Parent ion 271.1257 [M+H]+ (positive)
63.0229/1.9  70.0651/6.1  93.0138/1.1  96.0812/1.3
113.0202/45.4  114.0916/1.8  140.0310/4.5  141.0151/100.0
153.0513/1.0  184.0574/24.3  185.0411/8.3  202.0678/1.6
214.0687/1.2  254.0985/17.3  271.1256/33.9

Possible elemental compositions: C13H16F2N2O2 (+1.6 ppm), C8H14N8O3 (-1.7 ppm), C16H15FN2O (+5.9 ppm), C8H19FN4O3S (+8.3 ppm); 20 CHNOPSFCl formulas within 10 ppm
From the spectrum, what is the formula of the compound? C13H16F2N2O2
Fragment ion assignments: 184.0574 C9H8F2NO+, 141.0151 C7H3F2O+, 113.0202 C6H3F2+
Can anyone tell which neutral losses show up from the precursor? C4H9NO (morpholine) to 184.0574
Elucidated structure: O1CCN(C(=O)c2cccc(F)c2F)CC1C(C)N
Which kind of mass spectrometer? Bruker timsTOF Pro 2
Collision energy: stepped 20/40/60 eV
Collision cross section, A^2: 155.9
